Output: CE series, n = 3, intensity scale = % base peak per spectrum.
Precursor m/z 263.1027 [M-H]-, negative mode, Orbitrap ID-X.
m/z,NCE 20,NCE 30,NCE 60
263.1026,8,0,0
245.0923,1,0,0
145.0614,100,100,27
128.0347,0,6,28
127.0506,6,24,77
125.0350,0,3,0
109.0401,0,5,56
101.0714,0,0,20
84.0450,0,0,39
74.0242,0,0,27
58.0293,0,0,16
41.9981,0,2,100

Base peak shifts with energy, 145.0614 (C5H9N2O3-) first, then 41.9981 (CNO-) at the top of the ramp.
FRAGMENTS: 145.0614 C5H9N2O3-; 128.0347 C5H6NO3-; 127.0506 C5H7N2O2-; 109.0401 C5H5N2O-; 101.0714 C4H9N2O-; 84.0450 C4H6NO-; 74.0242 C2H4NO2-; 58.0293 C2H4NO-
FORMULA: C13H16N2O4
CLASS: Carboxylic acids and derivatives / Amino acids, peptides, and analogues
NP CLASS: Amino acids and Peptides; Small peptides
SMILES: NC(=O)CCC(NC(=O)Cc1ccccc1)C(=O)O
NAME: Phenylacetylglutamine
MAIN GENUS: Homo
